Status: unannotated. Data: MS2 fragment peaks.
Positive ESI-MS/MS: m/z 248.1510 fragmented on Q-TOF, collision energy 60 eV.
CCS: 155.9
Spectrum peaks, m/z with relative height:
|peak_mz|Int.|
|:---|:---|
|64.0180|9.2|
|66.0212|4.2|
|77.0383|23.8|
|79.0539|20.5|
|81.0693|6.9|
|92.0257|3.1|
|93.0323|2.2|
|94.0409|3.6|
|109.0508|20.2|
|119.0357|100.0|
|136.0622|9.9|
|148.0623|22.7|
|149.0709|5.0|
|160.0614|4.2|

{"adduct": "[M+H]+", "formula": "C12H17N5O", "smiles": "COC1CC(CCNc2ncnc3[nH]ncc23)C1"}
